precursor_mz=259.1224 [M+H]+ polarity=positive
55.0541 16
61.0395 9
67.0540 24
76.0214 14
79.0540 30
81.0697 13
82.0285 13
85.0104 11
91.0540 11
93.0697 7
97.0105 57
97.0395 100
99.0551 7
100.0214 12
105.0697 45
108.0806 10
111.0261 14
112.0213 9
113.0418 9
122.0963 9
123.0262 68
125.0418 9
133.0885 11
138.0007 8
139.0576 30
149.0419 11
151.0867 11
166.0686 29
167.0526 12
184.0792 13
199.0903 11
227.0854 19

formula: C10H18N4O2S
fragments: 227.0854 C10H15N2O2S+; 166.0686 C9H12NS+; 139.0576 C8H11S+; 123.0262 C7H7S+; 97.0395 C4H5N2O+; 97.0105 C5H5S+; 79.0540 C6H7+; 67.0540 C5H7+
class: Organoheterocyclic compounds > Biotin and derivatives
smiles: NNC(=O)CCCCC1SCC2NC(=O)NC21
instrument: Orbitrap ID-X
collision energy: NCE 60%
